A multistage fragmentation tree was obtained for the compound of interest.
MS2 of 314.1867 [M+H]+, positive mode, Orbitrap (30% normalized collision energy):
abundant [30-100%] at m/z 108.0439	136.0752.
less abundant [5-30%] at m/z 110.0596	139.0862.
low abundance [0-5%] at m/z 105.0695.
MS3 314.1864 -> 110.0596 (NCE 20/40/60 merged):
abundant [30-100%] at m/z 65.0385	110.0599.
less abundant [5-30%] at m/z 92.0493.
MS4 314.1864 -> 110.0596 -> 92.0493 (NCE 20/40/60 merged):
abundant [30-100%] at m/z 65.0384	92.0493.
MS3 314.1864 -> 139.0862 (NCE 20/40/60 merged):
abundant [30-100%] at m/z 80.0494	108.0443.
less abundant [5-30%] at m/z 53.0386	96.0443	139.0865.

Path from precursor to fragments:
C18H24N3O2+ -(C12H16N2O)-> C6H8NO+ -(H2O)-> C6H6N+
C18H24N3O2+ -(C11H13NO)-> C7H11N2O+
{"formula": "C18H23N3O2", "smiles": "c1(CN(C)C(=O)NCCc2ccccc2)cccnc1OCC", "name": "3-[(2-ETHOXYPYRIDIN-3-YL)METHYL]-3-METHYL-1-(2-PHENYLETHYL)UREA"}
